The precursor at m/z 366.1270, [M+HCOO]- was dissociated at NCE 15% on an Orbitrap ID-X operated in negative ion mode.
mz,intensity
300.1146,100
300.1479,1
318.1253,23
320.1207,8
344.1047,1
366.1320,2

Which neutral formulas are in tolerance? C16H17F2N3O2 (-0.3 ppm), C11H17F6N3O (+3.8 ppm), C9H14F3N9O (+4.5 ppm); 22 CHNOPSFCl formulas within 5 ppm. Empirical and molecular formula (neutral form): C16H17F2N3O2. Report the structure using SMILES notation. N(C(=O)C1(c2ccc(F)cc2F)CCOCC1)c1cnn(C)c1. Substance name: 4-(2,4-difluorophenyl)-N-(1-methyl-1H-pyrazol-4-yl)oxane-4-carboxamide.
